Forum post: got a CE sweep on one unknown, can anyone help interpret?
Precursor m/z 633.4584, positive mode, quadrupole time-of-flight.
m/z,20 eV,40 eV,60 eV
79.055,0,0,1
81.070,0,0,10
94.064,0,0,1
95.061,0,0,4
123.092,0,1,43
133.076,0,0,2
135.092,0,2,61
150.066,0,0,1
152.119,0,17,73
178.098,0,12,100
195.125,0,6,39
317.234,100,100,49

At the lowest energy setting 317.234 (C18H29N4O+) is the base peak; at the highest, 178.098 (C9H12N3O+) is.
Adduct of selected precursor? [2M+H]+
Fragment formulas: 317.234 C18H29N4O+; 195.125 C9H15N4O+; 178.098 C9H12N3O+; 152.119 C8H14N3+; 135.092 C8H11N2+; 123.092 C7H11N2+; 81.070 C6H9+
What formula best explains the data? C18H28N4O
Predicted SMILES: C(NC(=O)N1CCC(c2cnn(C)c2)C1)C1(C2CCC2)CCC1
